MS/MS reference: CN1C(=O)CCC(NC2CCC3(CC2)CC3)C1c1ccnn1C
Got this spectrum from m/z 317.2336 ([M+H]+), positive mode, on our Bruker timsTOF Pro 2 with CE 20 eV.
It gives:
317.234: 100.0 C18H29N4O+
178.098: 61.1 C9H12N3O+
286.192: 40.6 C17H24N3O+
209.141: 27.7 C10H17N4O+
109.102: 21.1 C8H13+
180.114: 20.1 C9H14N3O+
244.182: 13.1 C15H22N3+
192.114: 8.1 C10H14N3O+
232.181: 7.2 C14H22N3+
150.103: 3.7 C8H12N3+
107.086: 3.4 C8H11+
192.138: 2.6 C12H18NO+
CCS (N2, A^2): 178.6
